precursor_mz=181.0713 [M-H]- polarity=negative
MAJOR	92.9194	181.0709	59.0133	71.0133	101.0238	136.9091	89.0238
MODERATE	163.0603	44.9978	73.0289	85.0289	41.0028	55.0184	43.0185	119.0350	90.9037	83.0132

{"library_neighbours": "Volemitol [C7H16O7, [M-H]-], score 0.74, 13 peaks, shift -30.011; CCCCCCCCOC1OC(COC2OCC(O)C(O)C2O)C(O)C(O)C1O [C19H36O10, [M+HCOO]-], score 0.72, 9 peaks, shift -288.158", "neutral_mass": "182.0790", "formula": "C6H14O6", "precursor_ion": "C6H13O6-", "smiles": "OCC(O)C(O)C(O)C(O)CO", "reported_from": "Theonella swinhoei, Aronia melanocarpa, Schefflera bodinieri, among others", "instrument": "Orbitrap ID-X", "collision_energy": "stepped or merged NCE 20/30/60"}
